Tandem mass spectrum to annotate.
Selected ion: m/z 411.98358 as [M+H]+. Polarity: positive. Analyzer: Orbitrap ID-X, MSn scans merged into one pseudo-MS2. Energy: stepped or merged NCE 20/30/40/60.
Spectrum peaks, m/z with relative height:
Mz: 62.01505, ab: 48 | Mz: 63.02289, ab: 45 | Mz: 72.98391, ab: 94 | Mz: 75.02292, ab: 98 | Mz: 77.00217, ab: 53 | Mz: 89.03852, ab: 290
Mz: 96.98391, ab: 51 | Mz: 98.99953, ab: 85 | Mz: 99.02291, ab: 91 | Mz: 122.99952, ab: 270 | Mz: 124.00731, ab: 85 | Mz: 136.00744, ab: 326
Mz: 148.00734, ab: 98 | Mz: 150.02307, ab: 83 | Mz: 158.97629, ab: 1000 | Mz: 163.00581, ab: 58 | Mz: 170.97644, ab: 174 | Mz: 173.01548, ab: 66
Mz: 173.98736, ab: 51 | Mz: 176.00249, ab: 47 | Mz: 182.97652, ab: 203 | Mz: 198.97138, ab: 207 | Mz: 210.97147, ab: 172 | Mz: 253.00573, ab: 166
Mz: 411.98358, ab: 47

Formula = C19H13Cl4NO
Smiles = O=C1C(=Cc2ccc(Cl)c(Cl)c2)CNCC1=Cc1ccc(Cl)c(Cl)c1
